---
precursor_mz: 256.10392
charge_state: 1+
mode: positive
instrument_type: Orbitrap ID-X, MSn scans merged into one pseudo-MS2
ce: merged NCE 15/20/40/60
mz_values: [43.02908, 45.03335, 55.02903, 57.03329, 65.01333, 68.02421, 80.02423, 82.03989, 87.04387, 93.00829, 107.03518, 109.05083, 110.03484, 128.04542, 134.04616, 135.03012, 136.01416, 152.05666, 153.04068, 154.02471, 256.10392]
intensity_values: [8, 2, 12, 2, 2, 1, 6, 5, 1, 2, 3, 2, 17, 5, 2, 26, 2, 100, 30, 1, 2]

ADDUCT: [M+H]+
FORMULA: C9H13N5O4
FRAGMENTS: 152.05666 C5H6N5O+; 135.03012 C5H3N4O+; 107.03518 C4H3N4+
DIAGNOSTIC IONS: 152.05666 = protonated guanine
CLASS: Imidazopyrimidines / Purines and purine derivatives
GROUPS: alcohol, imidazole, pyrimidine
NAME: Ganciclovir
SMILES: Nc1nc(=O)c2ncn(COC(CO)CO)c2[nH]1
REPORTED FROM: Homo sapiens, Acremonium persicinum
